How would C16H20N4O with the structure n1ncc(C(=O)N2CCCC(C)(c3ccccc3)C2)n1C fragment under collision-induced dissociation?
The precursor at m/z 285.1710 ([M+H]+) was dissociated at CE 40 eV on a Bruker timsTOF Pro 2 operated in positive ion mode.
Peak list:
{91.055, 100 | 285.171, 54 | 117.070, 49 | 105.070, 31 | 131.086, 21 | 202.123, 18 | 160.112, 17 | 174.128, 12 | 146.097, 12 | 84.082, 11 | 129.070, 9 | 157.102, 9}
Ion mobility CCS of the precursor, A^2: 166.1
